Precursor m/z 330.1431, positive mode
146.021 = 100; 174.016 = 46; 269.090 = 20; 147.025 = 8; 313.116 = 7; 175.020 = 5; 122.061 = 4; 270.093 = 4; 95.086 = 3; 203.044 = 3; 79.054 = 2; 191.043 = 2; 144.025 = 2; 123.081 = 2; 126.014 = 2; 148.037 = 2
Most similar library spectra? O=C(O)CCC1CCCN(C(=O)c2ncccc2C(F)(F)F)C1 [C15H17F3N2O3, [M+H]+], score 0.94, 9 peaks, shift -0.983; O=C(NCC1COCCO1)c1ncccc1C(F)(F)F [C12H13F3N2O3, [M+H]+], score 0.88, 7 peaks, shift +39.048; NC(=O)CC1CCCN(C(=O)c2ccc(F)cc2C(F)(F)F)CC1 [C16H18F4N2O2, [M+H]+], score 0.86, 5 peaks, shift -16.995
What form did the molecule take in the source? [M+H]+
If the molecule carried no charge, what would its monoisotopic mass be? 329.1351
Candidate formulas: C10H24FN5O2S2 (+0.8 ppm), C15H18F3N3O2 (+2.2 ppm), C9H23N5O6S (-3.3 ppm), C10H19ClF3N7 (+4.8 ppm); 47 CHNOPSFCl formulas within 10 ppm
Anyone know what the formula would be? C15H18F3N3O2
Identify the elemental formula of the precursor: C15H19F3N3O2+
Which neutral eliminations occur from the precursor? H3N (ammonia) to 313.116
Proposed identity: 2-{1-[3-(trifluoromethyl)pyridine-2-carbonyl]azepan-4-yl}acetamide
Enter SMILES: NC(=O)CC1CCCN(C(=O)c2ncccc2C(F)(F)F)CC1
Which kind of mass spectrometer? Bruker timsTOF Pro 2
Energy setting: 40 eV
Collision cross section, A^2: 164.5
